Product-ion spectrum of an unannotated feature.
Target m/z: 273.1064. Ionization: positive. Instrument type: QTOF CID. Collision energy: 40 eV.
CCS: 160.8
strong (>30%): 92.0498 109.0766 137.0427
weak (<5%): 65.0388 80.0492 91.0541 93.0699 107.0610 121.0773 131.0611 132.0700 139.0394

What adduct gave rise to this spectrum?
[M+H]+
Candidate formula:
C15H16N2OS
Which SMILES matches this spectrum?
Cc1ccc(SCC(=O)NCc2ccccn2)cc1
Compound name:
2-[(4-methylphenyl)sulfanyl]-N-[(pyridin-2-yl)methyl]acetamide
